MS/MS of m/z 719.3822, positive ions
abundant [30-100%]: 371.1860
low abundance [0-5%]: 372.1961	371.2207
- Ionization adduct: [2M+Na]+
- Give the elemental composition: C18H25FN4O2
- Which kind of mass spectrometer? Bruker timsTOF Pro 2
- CE: 40 eV
- Collision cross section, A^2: 256.5
